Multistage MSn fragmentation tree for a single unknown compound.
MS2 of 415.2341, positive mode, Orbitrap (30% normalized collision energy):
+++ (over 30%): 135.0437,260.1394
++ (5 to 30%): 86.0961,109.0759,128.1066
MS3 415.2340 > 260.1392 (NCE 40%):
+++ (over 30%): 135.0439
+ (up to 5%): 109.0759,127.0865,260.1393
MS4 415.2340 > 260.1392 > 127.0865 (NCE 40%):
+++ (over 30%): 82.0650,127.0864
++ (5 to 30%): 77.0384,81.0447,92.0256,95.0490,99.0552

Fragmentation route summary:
C22H31N4O4+ -(C8H13NO2)-> C14H18N3O2+ -(C8H7NO)-> C6H11N2O+
Adduct	[M+H]+
Formula	C22H30N4O4
Smiles	CCC(C)C(NC(C)=O)C(=O)N1CCC(c2noc(-c3ccccc3OC)n2)CC1
